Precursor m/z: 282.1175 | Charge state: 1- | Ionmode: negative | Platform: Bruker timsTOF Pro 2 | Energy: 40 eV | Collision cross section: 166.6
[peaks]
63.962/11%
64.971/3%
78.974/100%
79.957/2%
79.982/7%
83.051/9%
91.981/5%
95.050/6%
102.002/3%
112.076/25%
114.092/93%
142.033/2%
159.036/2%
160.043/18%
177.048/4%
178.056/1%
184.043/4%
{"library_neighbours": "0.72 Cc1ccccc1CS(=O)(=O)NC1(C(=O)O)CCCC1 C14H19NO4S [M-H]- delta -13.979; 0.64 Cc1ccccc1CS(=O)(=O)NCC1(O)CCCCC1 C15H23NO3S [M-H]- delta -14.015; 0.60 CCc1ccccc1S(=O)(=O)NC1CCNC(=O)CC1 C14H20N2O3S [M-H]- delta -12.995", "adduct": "[M-H]-", "candidate_formulas": "C14H21NO3S (+2.0 ppm), C11H20ClF2N3O (-5.4 ppm), C7H18FN7O2S (+7.4 ppm); 19 CHNOPSFCl formulas within 10 ppm", "formula": "C14H21NO3S", "smiles": "Cc1ccccc1CS(=O)(=O)NCC1CCCC1O", "name": "N-[(2-hydroxycyclopentyl)methyl]-1-(2-methylphenyl)methanesulfonamide"}
